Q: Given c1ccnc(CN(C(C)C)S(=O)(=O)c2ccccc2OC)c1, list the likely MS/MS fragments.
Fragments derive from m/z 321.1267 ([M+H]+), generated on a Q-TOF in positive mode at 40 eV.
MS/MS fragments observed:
# Product m/z	Relative intensity	label
77.0389	86	C6H5+
79.0546	52	C6H7+
92.0499	100	C6H6N+
95.0497	10	C6H7O+
107.0607	58	C6H7N2+
123.0445	32
171.0115	37	C7H7O3S+
171.0227	46
